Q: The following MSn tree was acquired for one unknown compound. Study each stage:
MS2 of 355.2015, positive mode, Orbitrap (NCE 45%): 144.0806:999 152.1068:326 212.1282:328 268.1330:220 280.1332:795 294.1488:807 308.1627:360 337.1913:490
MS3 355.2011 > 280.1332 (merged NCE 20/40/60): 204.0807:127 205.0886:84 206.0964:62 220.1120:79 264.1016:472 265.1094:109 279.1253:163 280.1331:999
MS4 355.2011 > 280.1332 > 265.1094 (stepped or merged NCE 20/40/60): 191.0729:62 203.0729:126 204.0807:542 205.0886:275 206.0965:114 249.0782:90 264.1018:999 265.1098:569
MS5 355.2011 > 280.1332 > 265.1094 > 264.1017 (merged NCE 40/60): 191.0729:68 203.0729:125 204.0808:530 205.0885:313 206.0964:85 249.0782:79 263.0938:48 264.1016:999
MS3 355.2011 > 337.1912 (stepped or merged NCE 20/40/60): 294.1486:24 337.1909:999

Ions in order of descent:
C21H27N2O3+ -(C3H9NO)-> C18H18NO2+ -(CH3)-> C17H15NO2+ -(H)-> C17H14NO2+
C21H27N2O3+ -(H2O)-> C21H25N2O2+
Adduct: [M+H]+
Formula: C21H26N2O3
Class: Alkaloids and derivatives > Eburnan-type alkaloids
Smiles: C12c3c4c5ccccc5n3C(O)(C(=O)OC)CC1(CC)CCCN2CC4
Name: vincamine
Main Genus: Vinca
